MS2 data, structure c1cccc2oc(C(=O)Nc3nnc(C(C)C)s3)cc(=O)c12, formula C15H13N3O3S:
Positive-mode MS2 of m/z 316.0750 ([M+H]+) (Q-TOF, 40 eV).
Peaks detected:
89.0389 23
101.0386 8 C8H5+
127.0332 7 C5H7N2S+
132.0450 18
147.0445 100 C9H7O2+
170.0389 44 C6H8N3OS+
187.0507 58
229.0978 19
